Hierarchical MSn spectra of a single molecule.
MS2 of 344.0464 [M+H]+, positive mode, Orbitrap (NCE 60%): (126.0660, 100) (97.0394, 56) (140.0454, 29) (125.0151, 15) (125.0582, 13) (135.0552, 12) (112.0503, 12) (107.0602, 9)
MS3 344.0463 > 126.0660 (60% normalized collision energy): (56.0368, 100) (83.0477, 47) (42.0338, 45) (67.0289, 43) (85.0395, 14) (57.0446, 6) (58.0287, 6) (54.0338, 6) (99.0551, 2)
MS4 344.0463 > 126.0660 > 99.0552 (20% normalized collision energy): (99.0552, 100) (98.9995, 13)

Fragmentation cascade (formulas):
C13H15ClN3O4S+ -(C8H7ClO3S)-> C5H8N3O+ -(CHN)-> C4H7N2O+
1. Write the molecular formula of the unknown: C13H14ClN3O4S
2. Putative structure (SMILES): COc1nc(OC)ncc1NS(=O)(=O)Cc1cccc(Cl)c1
